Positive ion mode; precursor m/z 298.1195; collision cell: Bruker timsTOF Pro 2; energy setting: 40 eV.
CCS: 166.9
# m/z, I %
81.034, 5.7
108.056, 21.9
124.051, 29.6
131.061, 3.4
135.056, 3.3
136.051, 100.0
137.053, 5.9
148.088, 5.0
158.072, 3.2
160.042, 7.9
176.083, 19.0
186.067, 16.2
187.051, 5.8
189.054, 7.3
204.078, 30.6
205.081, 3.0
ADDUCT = [M+H]+
CANDIDATE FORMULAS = C16H15N3O3 (+3.0 ppm), C8H16F5N3O3 (+3.5 ppm), C16H15F4N (-6.2 ppm), C11H21FNO5P (-6.4 ppm), C12H21ClFNO4 (-7.0 ppm); 31 CHNOPSFCl formulas within 10 ppm
FORMULA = C16H15N3O3
FRAGMENTS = 204.078 C10H10N3O2+; 187.051 C10H7N2O2+; 186.067 C10H8N3O+; 176.083 C9H10N3O+; 148.088 C8H10N3+; 124.051 C5H6N3O+; 108.056 C5H6N3+; 81.034 C5H5O+
RDBE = 11
GROUPS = amide, benzene ring, furan, pyrazole
SMILES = Cn1ccc(NC(=O)c2occc2COc2ccccc2)n1
